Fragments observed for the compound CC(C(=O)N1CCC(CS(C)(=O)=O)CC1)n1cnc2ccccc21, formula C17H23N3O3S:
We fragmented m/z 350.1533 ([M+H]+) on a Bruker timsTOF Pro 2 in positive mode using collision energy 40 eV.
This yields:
major, 30-100%: [96.081 [C6H10N+], 176.075 [C7H14NO2S+], 178.090 [C7H16NO2S+], 204.106 [C9H18NO2S+]]
moderate, 5-30%: [98.097 [C6H12N+], 110.097 [C7H12N+], 119.061 [C7H7N2+], 125.121 [C8H15N+], 145.076 [C9H9N2+], 146.085 [C9H10N2+], 232.101 [C10H18NO3S+], 350.154 [C17H24N3O3S+]]
minor, 0-5%: [79.055 [C6H7+], 81.071 [C6H9+], 82.066 [C5H8N+], 124.113 [C8H14N+], 270.161 [C16H20N3O+]]
Ion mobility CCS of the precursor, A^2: 172.5
